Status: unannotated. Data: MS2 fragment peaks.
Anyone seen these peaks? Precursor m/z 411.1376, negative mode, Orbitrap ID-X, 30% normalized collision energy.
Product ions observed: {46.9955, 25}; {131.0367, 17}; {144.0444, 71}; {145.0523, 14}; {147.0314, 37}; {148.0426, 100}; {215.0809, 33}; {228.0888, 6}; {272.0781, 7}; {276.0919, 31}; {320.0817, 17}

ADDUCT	[M-H]-
FORMULA	C22H24N2O4S
GROUPS	carboxylic acid; amide; thioether; benzene ring; indole
SMILES	CSCCC(NC(=O)Cn1ccc2cc(OCc3ccccc3)ccc21)C(=O)O
